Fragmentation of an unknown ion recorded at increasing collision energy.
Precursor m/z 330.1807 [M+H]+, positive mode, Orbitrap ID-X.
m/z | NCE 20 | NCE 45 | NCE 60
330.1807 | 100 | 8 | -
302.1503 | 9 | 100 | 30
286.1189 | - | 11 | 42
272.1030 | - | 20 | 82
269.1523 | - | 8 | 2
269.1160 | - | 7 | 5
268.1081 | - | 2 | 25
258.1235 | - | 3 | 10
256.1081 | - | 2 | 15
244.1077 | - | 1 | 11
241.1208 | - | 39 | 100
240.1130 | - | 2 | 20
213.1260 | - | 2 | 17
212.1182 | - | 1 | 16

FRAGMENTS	302.1503 C16H20N3O3+, 286.1189 C15H16N3O3+, 272.1030 C14H14N3O3+, 268.1081 C15H14N3O2+, 256.1081 C14H14N3O2+, 244.1077 C13H14N3O2+, 240.1130 C14H14N3O+, 213.1260 C13H15N3+
FORMULA	C18H23N3O3
SMILES	COc1cc(Nc2cc(C3CCC3)nc(C)n2)cc(OC)c1OC
